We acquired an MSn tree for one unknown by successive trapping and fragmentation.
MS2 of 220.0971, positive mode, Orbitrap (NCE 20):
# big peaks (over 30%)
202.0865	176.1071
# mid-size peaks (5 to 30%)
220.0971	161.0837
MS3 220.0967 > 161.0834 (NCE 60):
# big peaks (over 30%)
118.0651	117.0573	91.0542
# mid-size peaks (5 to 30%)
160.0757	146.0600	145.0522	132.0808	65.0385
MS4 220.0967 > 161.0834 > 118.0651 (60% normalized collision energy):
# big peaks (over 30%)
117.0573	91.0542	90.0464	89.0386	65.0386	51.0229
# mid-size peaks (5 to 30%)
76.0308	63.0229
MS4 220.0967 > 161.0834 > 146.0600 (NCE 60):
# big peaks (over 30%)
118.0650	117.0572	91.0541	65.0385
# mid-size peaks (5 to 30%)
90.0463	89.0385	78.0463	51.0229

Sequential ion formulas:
C12H14NO3+ -(C2H3O2)-> C10H11NO+ -(C2H3O)-> C8H8N+
C12H14NO3+ -(C2H3O2)-> C10H11NO+ -(CH3)-> C9H8NO+
ADDUCT: [M+H]+
FORMULA: C12H13NO3
SMILES: COc1ccc2c(c1)c(C(=O)O)c(C)n2C
